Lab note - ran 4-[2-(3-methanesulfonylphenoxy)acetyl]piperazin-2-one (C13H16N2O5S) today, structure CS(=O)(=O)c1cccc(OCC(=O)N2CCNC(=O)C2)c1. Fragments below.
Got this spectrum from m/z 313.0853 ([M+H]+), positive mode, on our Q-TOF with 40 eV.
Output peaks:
abundant, >30%: 85.052 [C4H7NO+] 123.044 256.064 [C11H14NO4S+]
less abundant, 5-30%: 95.049 [C6H7O+] 99.055 [C4H7N2O+] 100.063 [C4H8N2O+] 105.034 [C7H5O+] 165.001 [C8H5O2S+] 167.017 [C8H7O2S+] 177.080 [C10H11NO2+] 185.027 [C8H9O3S+] 212.037 [C9H10NO3S+]
